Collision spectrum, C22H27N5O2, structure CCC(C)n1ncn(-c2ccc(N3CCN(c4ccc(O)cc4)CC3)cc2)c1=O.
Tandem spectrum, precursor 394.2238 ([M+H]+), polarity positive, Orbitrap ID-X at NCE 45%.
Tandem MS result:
Mz: [394.224, 338.161, 271.155, 259.155, 229.108, 205.108, 203.093, 162.091, 148.076, 145.088, 137.083, 136.076, 134.060, 122.060, 119.073, 91.054]
i: [10, 68, 5, 15, 7, 3, 48, 29, 7, 3, 3, 100, 15, 3, 17, 4]
